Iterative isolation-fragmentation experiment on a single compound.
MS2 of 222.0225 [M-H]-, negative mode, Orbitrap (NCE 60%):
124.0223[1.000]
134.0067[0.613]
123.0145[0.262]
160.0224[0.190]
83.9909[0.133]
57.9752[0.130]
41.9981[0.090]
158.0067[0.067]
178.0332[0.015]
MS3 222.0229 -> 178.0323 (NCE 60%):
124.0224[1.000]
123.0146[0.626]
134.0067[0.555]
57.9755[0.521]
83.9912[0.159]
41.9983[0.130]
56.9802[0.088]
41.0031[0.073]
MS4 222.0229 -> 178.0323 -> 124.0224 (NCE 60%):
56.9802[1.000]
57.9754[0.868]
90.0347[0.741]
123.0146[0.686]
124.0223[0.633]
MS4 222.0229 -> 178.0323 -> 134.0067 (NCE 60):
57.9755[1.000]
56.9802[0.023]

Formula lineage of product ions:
C10H8NO3S- -(CO2)-> C9H8NOS- -(C3H2O)-> C6H6NS-
C10H8NO3S- -(CO2)-> C9H8NOS- -(C2H4O)-> C7H4NS-
{"formula": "C10H9NO3S", "smiles": "O=C(O)CC1Sc2ccccc2NC1=O"}
